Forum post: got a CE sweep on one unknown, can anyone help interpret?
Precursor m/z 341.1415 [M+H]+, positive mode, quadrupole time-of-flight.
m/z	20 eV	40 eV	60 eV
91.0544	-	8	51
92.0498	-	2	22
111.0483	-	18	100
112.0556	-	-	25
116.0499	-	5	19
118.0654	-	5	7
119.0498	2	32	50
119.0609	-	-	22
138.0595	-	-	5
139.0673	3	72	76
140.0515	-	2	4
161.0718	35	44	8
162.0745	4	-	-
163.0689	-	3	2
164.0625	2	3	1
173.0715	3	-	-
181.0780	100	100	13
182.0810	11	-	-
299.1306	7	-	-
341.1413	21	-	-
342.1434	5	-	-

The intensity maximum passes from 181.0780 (C9H10FN2O+) at low energy to 111.0483 (C6H6FN+) at high energy.
Formula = C18H17FN4O2
Smiles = CC(=O)Nc1ccc(F)c(NCc2nnc(-c3ccccc3C)o2)c1
